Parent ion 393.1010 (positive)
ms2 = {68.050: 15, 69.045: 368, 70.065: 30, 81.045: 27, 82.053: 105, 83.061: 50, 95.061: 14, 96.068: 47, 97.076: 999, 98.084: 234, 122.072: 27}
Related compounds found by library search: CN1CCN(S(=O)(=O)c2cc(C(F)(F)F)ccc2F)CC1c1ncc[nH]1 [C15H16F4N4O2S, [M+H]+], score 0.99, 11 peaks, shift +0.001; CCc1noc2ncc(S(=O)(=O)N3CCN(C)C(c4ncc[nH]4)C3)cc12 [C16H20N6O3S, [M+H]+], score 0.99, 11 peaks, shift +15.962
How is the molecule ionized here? [M+H]+
Formula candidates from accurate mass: C15H16F4N4O2S (+1.8 ppm), C22H17ClF4 (-4.5 ppm), C12H23ClF2N4O2S2 (+4.6 ppm); 184 CHNOPSFCl formulas within 10 ppm
Anyone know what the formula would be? C15H16F4N4O2S
Write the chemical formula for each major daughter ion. 98.084 C5H10N2+; 97.076 C5H9N2+; 83.061 C4H7N2+; 82.053 C4H6N2+; 69.045 C3H5N2+
Structural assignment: CN1CCN(S(=O)(=O)c2ccc(F)c(C(F)(F)F)c2)CC1c1ncc[nH]1
Which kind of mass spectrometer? Bruker timsTOF Pro 2
Which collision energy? 60 eV
Collision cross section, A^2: 182.1
